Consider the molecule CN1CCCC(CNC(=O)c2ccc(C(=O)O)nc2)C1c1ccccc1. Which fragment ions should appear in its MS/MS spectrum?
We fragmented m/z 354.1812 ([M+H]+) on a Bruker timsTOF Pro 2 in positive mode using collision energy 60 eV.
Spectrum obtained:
[78.034]=100 C5H4N+|[80.050]=4 C5H6N+|[82.066]=8 C5H8N+|[91.055]=72 C7H7+|[96.081]=16 C6H10N+|[97.089]=8 C6H11N+|[104.014]=12 C6H2NO+|[106.029]=69 C6H4NO+|[115.055]=20 C9H7+|[116.062]=13 C9H8+|[117.070]=19 C9H9+|[122.024]=52 C6H4NO2+|[127.055]=4 C10H7+|[128.062]=15 C10H8+|[129.070]=31 C10H9+|[131.086]=15 C10H11+|[135.056]=5 C7H7N2O+|[141.070]=4 C11H9+|[142.079]=6 C11H10+|[150.019]=44 C7H4NO3+
